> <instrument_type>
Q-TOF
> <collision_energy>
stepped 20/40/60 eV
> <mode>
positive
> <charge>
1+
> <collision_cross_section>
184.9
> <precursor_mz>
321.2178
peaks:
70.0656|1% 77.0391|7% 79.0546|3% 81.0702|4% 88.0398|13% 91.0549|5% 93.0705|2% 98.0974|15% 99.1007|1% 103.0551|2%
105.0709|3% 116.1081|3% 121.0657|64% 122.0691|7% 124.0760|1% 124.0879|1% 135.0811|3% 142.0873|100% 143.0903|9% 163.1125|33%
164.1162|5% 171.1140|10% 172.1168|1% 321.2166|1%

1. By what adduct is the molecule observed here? [M+H]+
2. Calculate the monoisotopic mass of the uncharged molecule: 320.2100
3. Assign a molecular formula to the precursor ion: C18H29N2O3+
4. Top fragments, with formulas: 171.1140 C8H15N2O2+; 163.1125 C11H15O+; 142.0873 C7H12NO2+; 121.0657 C8H9O+; 98.0974 C6H12N+
5. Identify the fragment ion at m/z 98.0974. C6H12N+
6. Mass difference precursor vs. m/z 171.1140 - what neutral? C10H14O
7. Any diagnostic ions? 91.0549 = benzyl/tropylium; 77.0391 = phenyl
8. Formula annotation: C18H28N2O3
9. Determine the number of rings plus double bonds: 6
10. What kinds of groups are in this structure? alcohol, urea, benzene ring, piperidine
11. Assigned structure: CCCOc1ccc(CNC(=O)N2CCCC(CO)C2)c(C)c1
